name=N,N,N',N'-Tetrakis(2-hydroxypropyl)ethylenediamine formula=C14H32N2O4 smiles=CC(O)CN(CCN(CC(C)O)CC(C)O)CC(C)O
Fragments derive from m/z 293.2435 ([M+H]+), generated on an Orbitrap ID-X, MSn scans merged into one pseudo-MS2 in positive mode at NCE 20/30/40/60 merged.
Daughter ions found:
> 30 % at m/z 160.1334 [C8H18NO2+].
5–30 % at m/z 142.1227 [C8H16NO+]	84.0807 [C5H10N+]	59.0491 [C3H7O+]	293.2443 [C14H33N2O4+]	56.0495 [C3H6N+]	102.0913 [C5H12NO+].
≤ 5 % at m/z 42.0339 [C2H4N+]	58.0651 [C3H8N+]	98.0964 [C6H12N+]	55.0542	70.0651 [C4H8N+]	67.0542	45.0335 [C2H5O+]	41.0386 [C3H5+].
